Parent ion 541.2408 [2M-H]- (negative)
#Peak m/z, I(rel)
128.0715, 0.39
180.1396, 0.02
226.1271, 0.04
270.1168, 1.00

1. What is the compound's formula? C13H21NO3S
2. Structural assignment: O=C(O)C1CCCCN1C(=O)CC1CCSCC1
3. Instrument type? Bruker timsTOF Pro 2
4. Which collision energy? 40 eV
5. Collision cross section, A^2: 229.3
